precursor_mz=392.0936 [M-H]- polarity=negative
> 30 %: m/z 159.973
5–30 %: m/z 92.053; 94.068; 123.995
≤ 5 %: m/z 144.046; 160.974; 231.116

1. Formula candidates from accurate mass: C19H21Cl2N3O2 (-0.5 ppm), C14H21Cl2F4N3O (+2.8 ppm), C23H14F3NO2 (+8.2 ppm); 151 CHNOPSFCl formulas within 10 ppm
2. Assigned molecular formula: C19H21Cl2N3O2
3. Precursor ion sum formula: C19H20Cl2N3O2-
4. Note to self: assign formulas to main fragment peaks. 159.973 C6H4Cl2N-, 144.046 C9H6NO-, 123.995 C6H3ClN-, 94.068 C6H8N-
5. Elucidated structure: O=C(Nc1ccc(Cl)cc1Cl)C1CCCCN1C(=O)c1ccn(C)c1C
6. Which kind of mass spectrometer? Bruker timsTOF Pro 2
7. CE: 60 eV
8. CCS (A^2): 194.2
